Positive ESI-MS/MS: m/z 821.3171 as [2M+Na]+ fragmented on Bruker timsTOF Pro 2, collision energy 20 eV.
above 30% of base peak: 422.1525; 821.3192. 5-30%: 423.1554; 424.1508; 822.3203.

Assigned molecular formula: C18H26FN3O4S
Proposed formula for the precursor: C36H52F2N6NaO8S2+
